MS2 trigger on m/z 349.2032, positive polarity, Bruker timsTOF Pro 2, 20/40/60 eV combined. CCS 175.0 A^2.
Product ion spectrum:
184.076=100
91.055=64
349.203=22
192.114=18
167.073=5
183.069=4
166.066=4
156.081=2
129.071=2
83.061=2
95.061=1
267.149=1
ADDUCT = [M+H]+
FORMULA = C21H24N4O
SMILES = Cc1cnn(C2CCCN(C(=O)c3cccn3Cc3ccccc3)C2)c1
